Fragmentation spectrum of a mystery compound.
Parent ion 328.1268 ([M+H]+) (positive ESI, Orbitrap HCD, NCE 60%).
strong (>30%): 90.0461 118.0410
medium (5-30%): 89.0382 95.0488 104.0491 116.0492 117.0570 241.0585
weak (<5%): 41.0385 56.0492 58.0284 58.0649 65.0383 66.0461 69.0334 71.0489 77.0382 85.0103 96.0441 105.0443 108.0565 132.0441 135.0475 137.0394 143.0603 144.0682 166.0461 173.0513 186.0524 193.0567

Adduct [M+H]+ -> M = 328.1268 - 1.0073 = 327.1195 Da
Elemental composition C15H16F3N3O2 (+0.2 ppm, RDBE 8), picked from 29 formulas within 5 ppm.
Reading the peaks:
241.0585 C11H8F3N2O+, loss of C4H9NO
117.0570 C8H7N+, loss of C7H10F3N2O2
116.0492 C8H6N+, loss of C7H11F3N2O2
104.0491 C7H6N+, loss of C8H11F3N2O2
89.0382 C7H5+, loss of C8H12F3N3O2
Interpreted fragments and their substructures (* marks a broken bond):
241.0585 *Cc1cccc(-c2nc(CC(F)(F)F)no2)c1
104.0491 *NCc1cccc(*)c1
89.0382 *Cc1cccc(*)c1
This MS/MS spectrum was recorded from C(NC1CCOC1)c1cccc(-c2nc(CC(F)(F)F)no2)c1, which has the formula C15H16F3N3O2.
